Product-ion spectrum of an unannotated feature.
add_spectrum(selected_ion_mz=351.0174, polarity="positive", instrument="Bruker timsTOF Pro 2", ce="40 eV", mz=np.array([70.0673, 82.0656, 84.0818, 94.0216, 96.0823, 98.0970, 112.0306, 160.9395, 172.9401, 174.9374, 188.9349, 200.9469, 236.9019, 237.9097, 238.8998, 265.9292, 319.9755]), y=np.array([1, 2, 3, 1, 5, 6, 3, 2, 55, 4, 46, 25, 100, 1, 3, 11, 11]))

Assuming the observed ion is [M+H]+, M is 351.0174 - 1.0073 = 350.0101 Da.
The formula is C12H16BrFN2O2S (+0.4 ppm, RDBE 5).
Annotated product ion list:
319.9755 C11H12BrFNO2S+, loss of methylamine (CH5N)
265.9292 C7H6BrFNO2S+, loss of C5H11N
236.9019 C6H3BrFO2S+, loss of C6H14N2
172.9401 C6H3BrF+, loss of C6H14N2O2S
98.0970 C6H12N+, loss of C6H5BrFNO2S
96.0823 C6H10N+, loss of C6H7BrFNO2S
Final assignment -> {[1-(2-bromo-4-fluorobenzenesulfonyl)pyrrolidin-2-yl]methyl}(methyl)amine, C12H16BrFN2O2S, CNCC1CCCN1S(=O)(=O)c1ccc(F)cc1Br
